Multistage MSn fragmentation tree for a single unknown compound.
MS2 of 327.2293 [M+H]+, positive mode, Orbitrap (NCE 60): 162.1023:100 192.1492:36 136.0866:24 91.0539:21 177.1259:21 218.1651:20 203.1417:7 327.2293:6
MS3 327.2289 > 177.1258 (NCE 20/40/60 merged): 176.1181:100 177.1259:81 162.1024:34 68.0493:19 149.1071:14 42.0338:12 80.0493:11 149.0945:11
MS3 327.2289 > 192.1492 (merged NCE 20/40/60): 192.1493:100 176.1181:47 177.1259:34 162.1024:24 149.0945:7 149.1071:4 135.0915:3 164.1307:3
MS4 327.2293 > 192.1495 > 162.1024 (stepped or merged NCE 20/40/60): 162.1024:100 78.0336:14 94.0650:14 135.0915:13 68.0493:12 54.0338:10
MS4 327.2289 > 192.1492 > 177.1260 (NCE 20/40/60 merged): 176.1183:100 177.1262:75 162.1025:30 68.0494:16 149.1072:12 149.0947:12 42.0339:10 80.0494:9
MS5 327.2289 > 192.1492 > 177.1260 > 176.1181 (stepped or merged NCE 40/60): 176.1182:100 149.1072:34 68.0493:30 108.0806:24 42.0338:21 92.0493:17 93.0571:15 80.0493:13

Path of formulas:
C18H27N6+ -(C8H12N3)-> C10H15N3+
C18H27N6+ -(C7H9N3)-> C11H18N3+ -(C2H6)-> C9H12N3+
C18H27N6+ -(C7H9N3)-> C11H18N3+ -(CH3)-> C10H15N3+ -(H)-> C10H14N3+
Identify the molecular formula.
C18H26N6
Annotated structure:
c1(C)nc(N2CCN(c3ncncc3C)CC2)cc(C(C)(C)C)n1
Name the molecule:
4-tert-butyl-2-methyl-6-[4-(5-methylpyrimidin-4-yl)piperazin-1-yl]pyrimidine
